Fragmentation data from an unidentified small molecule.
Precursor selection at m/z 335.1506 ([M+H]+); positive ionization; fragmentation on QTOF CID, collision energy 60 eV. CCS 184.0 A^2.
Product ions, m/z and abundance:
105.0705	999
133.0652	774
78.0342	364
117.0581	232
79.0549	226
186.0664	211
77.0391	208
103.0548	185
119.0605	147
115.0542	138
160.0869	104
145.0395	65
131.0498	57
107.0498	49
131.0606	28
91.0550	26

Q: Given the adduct [M+H]+, what is the neutral mass? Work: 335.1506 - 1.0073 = 334.1433 Da.
Of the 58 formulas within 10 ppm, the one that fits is C19H18N4O2 (+1.0 ppm, RDBE 13).
Fragment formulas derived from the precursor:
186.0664 C10H8N3O+, loss of C9H11NO
133.0652 C9H9O+, loss of C10H10N4O
117.0581 C8H7N+, loss of C11H12N3O2
105.0705 C8H9+, loss of C11H10N4O2
79.0549 C6H7+, loss of C13H12N4O2
78.0342 C5H4N+, loss of C14H15N3O2
77.0391 C6H5+, loss of C13H14N4O2; phenyl
Portions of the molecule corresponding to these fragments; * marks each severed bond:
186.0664 *C(=O)c1cnn(-c2ccccn2)c1C
133.0652 *C1CCc2c(O)cccc21
78.0342 *c1ccccn1
ID: Cc1c(C(=O)NC2CCc3c(O)cccc32)cnn1-c1ccccn1  FORMULA: C19H18N4O2
Mirror-image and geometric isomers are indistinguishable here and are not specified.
